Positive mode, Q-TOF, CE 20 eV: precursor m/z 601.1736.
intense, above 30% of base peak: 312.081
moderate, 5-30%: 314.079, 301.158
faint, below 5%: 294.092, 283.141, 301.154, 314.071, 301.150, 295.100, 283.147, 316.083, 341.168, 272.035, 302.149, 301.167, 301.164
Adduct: [2M+Na]+
Formula: C11H19N3O2S2
Fragments: 312.081 C11H19N3NaO2S2+
